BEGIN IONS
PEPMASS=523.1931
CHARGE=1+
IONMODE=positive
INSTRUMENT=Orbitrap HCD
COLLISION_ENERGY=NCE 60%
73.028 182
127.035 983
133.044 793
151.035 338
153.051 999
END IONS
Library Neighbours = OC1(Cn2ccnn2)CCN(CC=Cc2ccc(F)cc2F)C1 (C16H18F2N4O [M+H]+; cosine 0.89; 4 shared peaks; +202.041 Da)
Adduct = [M+H]+
Candidate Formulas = C23H28F2N6O4S (-0.5 ppm), C18H40ClN4O5PS2 (-1.5 ppm), C17H31Cl2F3N8O3 (+1.9 ppm); 221 CHNOPSFCl formulas within 5 ppm
Formula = C23H28F2N6O4S
Fragments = 153.051 C9H7F2+; 151.035 C9H5F2+; 133.044 C9H6F+; 127.035 C7H5F2+; 73.028 C3H5O2+
Class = Organoheterocyclic compounds > Triazolopyrimidines
Name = Ticagrelor
Smiles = CCCSc1nc(NC2CC2c2ccc(F)c(F)c2)c2nnn(C3CC(OCCO)C(O)C3O)c2n1
